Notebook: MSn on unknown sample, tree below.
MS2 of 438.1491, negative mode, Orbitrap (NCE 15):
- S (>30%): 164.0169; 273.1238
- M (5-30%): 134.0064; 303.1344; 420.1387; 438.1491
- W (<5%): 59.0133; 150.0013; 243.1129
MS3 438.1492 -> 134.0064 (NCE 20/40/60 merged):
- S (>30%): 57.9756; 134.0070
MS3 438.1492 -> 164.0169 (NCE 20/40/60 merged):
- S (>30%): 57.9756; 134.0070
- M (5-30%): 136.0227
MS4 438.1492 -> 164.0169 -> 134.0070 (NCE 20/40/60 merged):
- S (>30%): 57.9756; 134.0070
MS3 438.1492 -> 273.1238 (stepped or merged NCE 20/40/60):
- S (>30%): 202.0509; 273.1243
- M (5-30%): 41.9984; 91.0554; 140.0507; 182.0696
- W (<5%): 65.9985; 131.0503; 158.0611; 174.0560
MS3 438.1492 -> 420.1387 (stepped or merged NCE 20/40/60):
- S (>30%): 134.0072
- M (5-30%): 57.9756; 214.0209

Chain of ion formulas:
C23H24N3O4S- -(C16H20N2O4)-> C7H4NS-
C23H24N3O4S- -(C15H18N2O3)-> C8H6NOS- -(CH2O)-> C7H4NS-
C23H24N3O4S- -(C8H7NOS)-> C15H17N2O3-
C23H24N3O4S- -(H2O)-> C23H22N3O3S-
Adduct: [M-H]-
Formula: C23H25N3O4S
Smiles: O=C(NC(Cc1ccccc1)C(=O)N1CCCC1)C(O)C(O)c1nc2ccccc2s1
